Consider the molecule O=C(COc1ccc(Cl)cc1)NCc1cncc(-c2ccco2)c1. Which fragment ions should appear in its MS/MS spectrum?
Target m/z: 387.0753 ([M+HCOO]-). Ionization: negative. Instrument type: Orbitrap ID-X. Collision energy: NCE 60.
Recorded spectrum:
mass/charge|INTENSITY|annotation
283.0636|2|
186.0550|5|
144.0447|41|
126.9949|100|
126.0108|4|
59.0132|8|C2H3O2-
44.9976|62|
